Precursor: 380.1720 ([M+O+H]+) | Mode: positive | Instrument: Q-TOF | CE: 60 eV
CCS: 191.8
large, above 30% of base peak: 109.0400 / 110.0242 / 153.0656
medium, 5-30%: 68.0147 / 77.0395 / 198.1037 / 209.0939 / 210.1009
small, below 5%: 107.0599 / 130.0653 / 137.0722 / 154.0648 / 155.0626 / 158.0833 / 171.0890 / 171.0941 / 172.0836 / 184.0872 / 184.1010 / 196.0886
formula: C20H21N5O2
diagnostic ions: 77.0395 = phenyl
groups: amide; benzene ring
smiles: Cc1ocnc1C(=O)N1CCCN(c2ccc(-c3ccccc3)nn2)CC1
